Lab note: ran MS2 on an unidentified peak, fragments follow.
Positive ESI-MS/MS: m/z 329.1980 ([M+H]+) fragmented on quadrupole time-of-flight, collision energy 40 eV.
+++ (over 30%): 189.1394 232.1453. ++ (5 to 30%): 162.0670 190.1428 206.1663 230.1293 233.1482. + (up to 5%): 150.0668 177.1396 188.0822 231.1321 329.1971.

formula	C18H24N4O2
groups	aniline nitrogen, urea, pyridine, piperidine, furan
smiles	CC1CCN(c2ccc(CNC(=O)NCc3ccco3)cn2)CC1
